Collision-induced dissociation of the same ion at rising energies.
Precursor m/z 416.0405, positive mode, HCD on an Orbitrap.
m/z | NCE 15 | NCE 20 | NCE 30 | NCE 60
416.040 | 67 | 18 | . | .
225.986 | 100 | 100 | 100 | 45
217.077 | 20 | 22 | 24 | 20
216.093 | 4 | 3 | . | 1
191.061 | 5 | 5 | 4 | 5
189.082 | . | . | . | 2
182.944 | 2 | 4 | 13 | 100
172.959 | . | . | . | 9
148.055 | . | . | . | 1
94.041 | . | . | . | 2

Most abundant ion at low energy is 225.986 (C9H9BrNO+); at high energy it is 182.944 (C7H4BrO+).
1. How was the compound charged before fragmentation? [M+H]+
2. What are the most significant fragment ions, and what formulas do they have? 225.986 C9H9BrNO+; 217.077 C12H10FN2O+; 182.944 C7H4BrO+
3. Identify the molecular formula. C19H15BrFN3O2
4. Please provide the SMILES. O=C(NCCn1nc(-c2ccc(F)cc2)ccc1=O)c1cccc(Br)c1
